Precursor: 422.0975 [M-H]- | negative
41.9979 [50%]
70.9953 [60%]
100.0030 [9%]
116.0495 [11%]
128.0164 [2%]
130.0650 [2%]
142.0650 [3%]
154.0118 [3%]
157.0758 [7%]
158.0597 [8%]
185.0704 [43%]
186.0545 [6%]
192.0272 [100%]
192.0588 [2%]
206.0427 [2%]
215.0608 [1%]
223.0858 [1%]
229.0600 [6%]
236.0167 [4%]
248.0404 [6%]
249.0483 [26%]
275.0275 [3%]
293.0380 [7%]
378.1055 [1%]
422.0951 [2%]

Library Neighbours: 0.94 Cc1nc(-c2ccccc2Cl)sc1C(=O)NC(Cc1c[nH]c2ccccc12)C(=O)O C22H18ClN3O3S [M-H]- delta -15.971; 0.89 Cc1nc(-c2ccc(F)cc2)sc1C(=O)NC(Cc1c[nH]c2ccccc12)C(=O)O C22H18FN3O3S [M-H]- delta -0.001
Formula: C22H18FN3O3S
Precursor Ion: C22H17FN3O3S-
Smiles: c12ccccc1[nH]cc2CC(NC(=O)c1sc(-c2ccccc2F)nc1C)C(=O)O
Instrument: Orbitrap ID-X
Collision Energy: NCE 30
